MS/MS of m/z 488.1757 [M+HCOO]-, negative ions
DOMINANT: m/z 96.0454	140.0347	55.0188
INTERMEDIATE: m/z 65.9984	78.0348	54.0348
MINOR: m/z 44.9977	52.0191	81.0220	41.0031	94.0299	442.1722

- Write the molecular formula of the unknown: C24H27ClFN3O2
- Assign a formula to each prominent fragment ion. 96.0454 C5H6NO-; 78.0348 C5H4N-; 65.9984 C3NO-; 55.0188 C3H3O-; 54.0348 C3H4N-
- Unsaturation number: 12
- Molecule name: N-[(2-CHLORO-4-FLUOROPHENYL)METHYL]-2-[1-(PIPERIDINE-1-CARBONYL)-1,2,3,4-TETRAHYDROISOQUINOLIN-2-YL]ACETAMIDE
- Elucidated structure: O=C(CN1CCc2ccccc2C1C(=O)N1CCCCC1)NCc1ccc(F)cc1Cl
- Instrument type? Orbitrap ID-X, MSn scans merged into one pseudo-MS2
- CE: merged NCE 15/20/40/60
